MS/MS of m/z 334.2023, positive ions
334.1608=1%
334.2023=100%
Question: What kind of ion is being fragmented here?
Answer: [M+H]+
Question: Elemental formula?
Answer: C20H23N5
Question: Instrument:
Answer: Orbitrap ID-X
Question: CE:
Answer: 20% (normalized)
